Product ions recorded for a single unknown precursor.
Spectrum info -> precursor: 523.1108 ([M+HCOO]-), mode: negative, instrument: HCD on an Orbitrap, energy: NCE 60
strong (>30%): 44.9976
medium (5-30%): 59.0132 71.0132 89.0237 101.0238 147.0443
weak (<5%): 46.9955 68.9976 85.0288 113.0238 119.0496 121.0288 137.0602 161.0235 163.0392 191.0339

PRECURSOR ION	C20H27O14S-
FORMULA	C19H26O12S
GROUPS	ester, alcohol, methoxy, thioether, glycoside
SMILES	COC(=O)C1=COC(OC2OC(CO)C(O)C(O)C2O)C2C(COC(=O)SC)=CC(O)C12
NAME	Paederosidic acid methyl ester
MAIN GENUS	Paederia
